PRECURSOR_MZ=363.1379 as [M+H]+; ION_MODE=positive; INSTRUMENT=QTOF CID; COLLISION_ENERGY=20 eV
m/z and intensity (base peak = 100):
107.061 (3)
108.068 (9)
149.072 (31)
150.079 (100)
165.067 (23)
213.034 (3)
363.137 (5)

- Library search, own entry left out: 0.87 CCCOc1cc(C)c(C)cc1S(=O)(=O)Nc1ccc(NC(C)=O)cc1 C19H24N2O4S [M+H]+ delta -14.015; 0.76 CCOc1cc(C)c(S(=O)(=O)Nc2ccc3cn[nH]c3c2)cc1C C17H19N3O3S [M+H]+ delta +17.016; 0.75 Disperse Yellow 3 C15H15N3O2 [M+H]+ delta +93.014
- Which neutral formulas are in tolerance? C18H22N2O4S (+1.6 ppm), C17H25Cl2FN2O (-6.0 ppm), C8H24Cl2N10S (+6.4 ppm), C17H25F2O2PS (+7.0 ppm), C11H27N2O7PS (+8.2 ppm); 104 CHNOPSFCl formulas within 10 ppm
- Neutral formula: C18H22N2O4S
- Anyone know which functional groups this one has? amide, methoxy, aniline nitrogen, sulfonamide, benzene ring
- Annotated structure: COc1ccc(C(C)C)cc1S(=O)(=O)Nc1ccc(NC(C)=O)cc1
- Putative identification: N-{4-[2-methoxy-5-(propan-2-yl)benzenesulfonamido]phenyl}acetamide
